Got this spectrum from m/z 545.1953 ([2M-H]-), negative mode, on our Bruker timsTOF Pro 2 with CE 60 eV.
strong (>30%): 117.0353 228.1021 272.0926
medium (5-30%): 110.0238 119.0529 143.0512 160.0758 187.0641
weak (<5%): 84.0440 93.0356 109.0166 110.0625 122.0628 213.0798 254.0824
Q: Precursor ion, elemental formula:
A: C30H29N2O8-
Q: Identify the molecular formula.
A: C15H15NO4
Q: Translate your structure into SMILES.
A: CC(NC(=O)C1CC1C(=O)O)c1cc2ccccc2o1
